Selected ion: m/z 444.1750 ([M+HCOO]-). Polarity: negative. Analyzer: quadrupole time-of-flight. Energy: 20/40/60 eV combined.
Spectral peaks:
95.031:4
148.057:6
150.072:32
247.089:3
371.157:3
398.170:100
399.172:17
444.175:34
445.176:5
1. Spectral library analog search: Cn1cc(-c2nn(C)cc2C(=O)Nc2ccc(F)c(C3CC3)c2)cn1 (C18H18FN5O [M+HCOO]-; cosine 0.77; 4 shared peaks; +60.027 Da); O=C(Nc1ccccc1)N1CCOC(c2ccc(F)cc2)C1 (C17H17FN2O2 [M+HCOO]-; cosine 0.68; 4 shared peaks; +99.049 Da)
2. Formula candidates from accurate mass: C17H29N5O2S2 (+1.3 ppm), C22H23F2N3O2 (+2.4 ppm), C11H23F2N9O5 (-5.6 ppm), C16H28F3N3O3S (-8.9 ppm); 93 CHNOPSFCl formulas within 10 ppm
3. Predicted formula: C22H23F2N3O2
4. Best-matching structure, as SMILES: O=C(NC1CCN(C(=O)c2ccccc2F)CC1)NC1CC1c1cccc(F)c1
